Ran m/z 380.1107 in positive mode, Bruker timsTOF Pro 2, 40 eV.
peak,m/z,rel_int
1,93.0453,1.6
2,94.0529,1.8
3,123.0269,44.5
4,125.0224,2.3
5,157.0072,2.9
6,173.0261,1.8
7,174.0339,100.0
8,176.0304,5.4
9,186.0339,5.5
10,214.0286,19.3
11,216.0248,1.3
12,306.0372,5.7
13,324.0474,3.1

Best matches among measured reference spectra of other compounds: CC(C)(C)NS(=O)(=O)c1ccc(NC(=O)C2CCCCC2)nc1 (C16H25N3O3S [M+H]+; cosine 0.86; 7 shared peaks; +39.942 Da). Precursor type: [M+H]+. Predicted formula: C17H21N3O3S2. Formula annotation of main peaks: 324.0474 C13H14N3O3S2+, 306.0372 C13H12N3O2S2+, 123.0269 C7H7S+. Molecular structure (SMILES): c1cccc(SCC(=O)Nc2ccc(S(=O)(=O)NC(C)(C)C)cn2)c1.
